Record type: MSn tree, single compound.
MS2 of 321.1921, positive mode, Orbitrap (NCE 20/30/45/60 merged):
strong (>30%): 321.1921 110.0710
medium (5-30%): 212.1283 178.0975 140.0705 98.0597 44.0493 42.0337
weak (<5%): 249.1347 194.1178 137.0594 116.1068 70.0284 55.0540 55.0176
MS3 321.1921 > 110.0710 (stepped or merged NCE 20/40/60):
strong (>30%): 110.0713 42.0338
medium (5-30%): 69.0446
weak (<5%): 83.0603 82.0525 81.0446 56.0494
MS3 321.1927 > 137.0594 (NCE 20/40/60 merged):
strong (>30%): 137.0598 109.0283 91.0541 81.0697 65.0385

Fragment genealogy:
C16H25N4O3+ -(C11H17NO3)-> C5H8N3+
C16H25N4O3+ -(C8H16N4O)-> C8H9O2+
1. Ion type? [M+H]+
2. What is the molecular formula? C16H24N4O3
3. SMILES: Cn1cc(N2CC(C(=O)N3CCOCC3(C)C)CCC2=O)cn1
